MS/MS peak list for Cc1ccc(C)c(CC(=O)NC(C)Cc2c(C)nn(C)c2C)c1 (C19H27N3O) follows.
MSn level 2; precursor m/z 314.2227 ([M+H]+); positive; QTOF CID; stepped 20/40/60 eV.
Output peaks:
{"MZ": [82.066, 91.055, 94.066, 95.072, 109.077, 111.093, 119.086, 123.092, 136.100, 151.124, 168.150, 314.224], "intensity": [2, 3, 4, 4, 6, 3, 12, 15, 3, 100, 9, 58]}
